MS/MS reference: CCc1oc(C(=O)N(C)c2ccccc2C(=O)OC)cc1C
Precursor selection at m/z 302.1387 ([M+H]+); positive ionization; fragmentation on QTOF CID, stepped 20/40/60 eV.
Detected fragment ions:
{"Mz": [77.039, 79.054, 81.070, 122.037, 137.060, 192.066, 270.113], "y": [2, 6, 7, 2, 100, 3, 5]}
CCS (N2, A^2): 167.3
